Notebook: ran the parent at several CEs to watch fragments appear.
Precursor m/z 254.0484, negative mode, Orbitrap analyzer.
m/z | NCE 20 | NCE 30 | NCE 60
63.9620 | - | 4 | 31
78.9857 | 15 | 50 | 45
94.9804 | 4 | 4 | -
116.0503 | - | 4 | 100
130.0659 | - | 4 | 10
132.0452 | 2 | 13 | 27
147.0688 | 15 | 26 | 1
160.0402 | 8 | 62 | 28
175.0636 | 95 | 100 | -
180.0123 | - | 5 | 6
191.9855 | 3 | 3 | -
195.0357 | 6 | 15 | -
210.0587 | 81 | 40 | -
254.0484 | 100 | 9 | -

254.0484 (C11H12NO4S-) dominates at low energy and 116.0503 (C8H6N-) at high energy.
Question: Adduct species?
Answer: [M-H]-
Question: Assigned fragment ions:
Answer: 210.0587 C10H12NO2S-, 195.0357 C9H9NO2S-, 175.0636 C10H9NO2-, 160.0402 C9H6NO2-, 147.0688 C9H9NO-, 132.0452 C8H6NO-, 130.0659 C9H8N-, 116.0503 C8H6N-
Question: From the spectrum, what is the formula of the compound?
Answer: C11H13NO4S
Question: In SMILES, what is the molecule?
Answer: CC1Cc2cc(C(=O)O)ccc2N1S(C)(=O)=O
